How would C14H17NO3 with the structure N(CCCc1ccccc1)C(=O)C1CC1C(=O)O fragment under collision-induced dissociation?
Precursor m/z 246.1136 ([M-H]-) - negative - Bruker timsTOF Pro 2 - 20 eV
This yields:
84.0457  10%
110.0249  5%
202.1235  100%
228.1027  6%
246.1139  29%
CCS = 161.3
